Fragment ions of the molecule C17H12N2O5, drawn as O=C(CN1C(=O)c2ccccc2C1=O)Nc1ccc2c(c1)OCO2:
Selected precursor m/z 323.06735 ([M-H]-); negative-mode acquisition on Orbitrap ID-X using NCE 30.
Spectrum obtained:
323.06735:25,178.05122:5,164.03545:3,160.04060:100,146.02501:79,134.02489:10,133.02986:4,132.04575:31,41.99845:4
